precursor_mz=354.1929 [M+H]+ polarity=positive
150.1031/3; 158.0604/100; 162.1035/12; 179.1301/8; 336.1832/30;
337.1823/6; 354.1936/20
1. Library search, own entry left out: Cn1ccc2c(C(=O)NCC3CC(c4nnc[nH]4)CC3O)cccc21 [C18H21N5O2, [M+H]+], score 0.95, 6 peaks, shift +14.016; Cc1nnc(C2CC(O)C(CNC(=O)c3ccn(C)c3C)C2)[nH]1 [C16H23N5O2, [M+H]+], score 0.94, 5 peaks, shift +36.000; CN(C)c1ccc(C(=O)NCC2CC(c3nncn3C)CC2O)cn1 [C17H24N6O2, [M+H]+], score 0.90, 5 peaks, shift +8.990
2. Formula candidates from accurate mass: C16H32FNO2S2 (-0.6 ppm), C19H23N5O2 (+1.3 ppm), C11H28ClN9S (-5.9 ppm), C12H28N5O5P (+8.0 ppm); 34 CHNOPSFCl formulas within 10 ppm
3. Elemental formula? C19H23N5O2
4. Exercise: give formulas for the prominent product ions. 336.1832 C19H22N5O+; 179.1301 C9H15N4+; 162.1035 C9H12N3+; 158.0604 C10H8NO+
5. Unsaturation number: 11
6. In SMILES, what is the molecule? Cc1nnc(C2CC(O)C(CNC(=O)c3ccc4ccn(C)c4c3)C2)[nH]1
7. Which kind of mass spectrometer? Bruker timsTOF Pro 2
8. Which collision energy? 20 eV
9. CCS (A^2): 190.6
